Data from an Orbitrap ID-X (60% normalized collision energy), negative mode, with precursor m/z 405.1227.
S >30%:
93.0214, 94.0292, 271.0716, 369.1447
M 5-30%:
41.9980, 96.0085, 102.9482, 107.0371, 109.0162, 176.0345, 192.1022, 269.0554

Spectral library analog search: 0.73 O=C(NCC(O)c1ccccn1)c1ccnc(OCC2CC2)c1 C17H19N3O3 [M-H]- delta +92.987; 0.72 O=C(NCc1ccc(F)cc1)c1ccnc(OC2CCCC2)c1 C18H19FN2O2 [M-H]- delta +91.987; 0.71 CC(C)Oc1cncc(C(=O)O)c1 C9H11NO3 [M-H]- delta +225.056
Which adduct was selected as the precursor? [M+Cl]-
Neutral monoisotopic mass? 370.1529
MolecularFormula: C20H22N2O5
Can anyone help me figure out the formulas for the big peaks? 369.1447 C20H21N2O5-, 271.0716 C14H11N2O4-, 94.0292 C5H4NO-
Proposed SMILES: c1(OCC2CCOCC2)cc(C(=O)Nc2ccc(C(=O)OC)cc2)ccn1
